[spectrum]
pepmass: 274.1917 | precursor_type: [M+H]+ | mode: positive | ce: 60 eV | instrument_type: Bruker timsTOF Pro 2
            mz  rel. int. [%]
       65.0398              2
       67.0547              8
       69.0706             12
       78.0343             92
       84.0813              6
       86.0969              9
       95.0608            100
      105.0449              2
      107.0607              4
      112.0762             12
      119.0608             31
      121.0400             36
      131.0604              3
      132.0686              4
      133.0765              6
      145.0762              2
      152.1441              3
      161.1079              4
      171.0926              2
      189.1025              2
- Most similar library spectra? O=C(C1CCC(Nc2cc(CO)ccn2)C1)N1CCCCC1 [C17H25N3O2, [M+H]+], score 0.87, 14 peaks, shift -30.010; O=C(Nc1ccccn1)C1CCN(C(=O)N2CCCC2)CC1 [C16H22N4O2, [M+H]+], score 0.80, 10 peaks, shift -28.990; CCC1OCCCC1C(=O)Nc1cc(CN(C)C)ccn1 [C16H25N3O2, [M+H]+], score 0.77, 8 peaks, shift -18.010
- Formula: C16H23N3O
- What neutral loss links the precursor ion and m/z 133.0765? C8H15NO
- Give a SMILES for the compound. O=C(C1CCC(Nc2ccccn2)C1)N1CCCCC1
- Record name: N-[(1S,3R)-3-(piperidine-1-carbonyl)cyclopentyl]pyridin-2-amine
